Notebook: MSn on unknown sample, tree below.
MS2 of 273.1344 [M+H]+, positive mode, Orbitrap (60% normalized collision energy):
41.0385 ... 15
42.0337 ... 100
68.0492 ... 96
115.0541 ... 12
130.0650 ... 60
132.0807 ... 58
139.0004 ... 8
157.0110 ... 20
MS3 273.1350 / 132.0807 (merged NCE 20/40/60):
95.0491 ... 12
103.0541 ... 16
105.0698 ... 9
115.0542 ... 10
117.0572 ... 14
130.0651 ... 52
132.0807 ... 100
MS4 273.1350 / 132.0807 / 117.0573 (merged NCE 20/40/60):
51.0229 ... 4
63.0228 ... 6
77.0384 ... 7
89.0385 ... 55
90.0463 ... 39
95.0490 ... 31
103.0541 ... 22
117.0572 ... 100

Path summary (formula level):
C14H17N4O2+, minus C5H7N3O2 gives C9H10N+, minus CH3 gives C8H7N+
Question: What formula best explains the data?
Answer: C14H16N4O2
Question: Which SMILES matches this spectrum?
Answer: Cn1cc(CN2Cc3ccccc3CC2C(=O)O)nn1
